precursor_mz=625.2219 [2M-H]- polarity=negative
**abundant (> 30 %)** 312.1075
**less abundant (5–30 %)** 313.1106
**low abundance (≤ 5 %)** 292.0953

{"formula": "C13H14F3N5O", "instrument": "Bruker timsTOF Pro 2", "collision_energy": "20 eV", "ccs": "227.5"}
